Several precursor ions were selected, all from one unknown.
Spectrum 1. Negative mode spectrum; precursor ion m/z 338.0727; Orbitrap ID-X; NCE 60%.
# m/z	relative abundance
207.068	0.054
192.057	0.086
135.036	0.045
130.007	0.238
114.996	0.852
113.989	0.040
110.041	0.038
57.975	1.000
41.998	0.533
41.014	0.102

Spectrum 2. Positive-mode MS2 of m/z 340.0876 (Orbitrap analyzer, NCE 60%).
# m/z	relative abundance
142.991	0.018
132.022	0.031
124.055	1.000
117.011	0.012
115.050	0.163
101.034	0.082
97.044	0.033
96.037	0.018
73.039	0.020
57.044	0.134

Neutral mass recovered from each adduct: 339.0800 from 338.0727 as [M-H]-; 339.0803 from 340.0876 as [M+H]+.
Deduce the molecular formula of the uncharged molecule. C13H14FN5O3S. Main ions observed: from the [M-H]- precursor, 110.041 C6H5FN-; 57.975 CNS-; 41.998 CNO-; 41.014 CHN2-. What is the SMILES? CNC(=O)NC(=O)CSc1nnc(CNc2ccc(F)cc2)o1.
